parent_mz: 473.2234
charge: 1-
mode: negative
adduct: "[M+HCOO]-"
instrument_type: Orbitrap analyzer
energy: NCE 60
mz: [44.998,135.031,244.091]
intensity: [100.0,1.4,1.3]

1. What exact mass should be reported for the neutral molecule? 428.2246
2. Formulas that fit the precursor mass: C23H32N4O2S (+1.4 ppm), C15H36N6O4S2 (+2.9 ppm), C10H28F4N10O4 (+4.9 ppm); 50 CHNOPSFCl formulas within 5 ppm
3. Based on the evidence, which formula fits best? C23H32N4O2S
4. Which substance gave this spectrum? N-(3-METHOXYPROPYL)-1-(6-{[4-(PROPAN-2-YL)PHENYL]SULFANYL}PYRIDAZIN-3-YL)PIPERIDINE-4-CARBOXAMIDE
5. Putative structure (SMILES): COCCCNC(=O)C1CCN(c2ccc(Sc3ccc(C(C)C)cc3)nn2)CC1
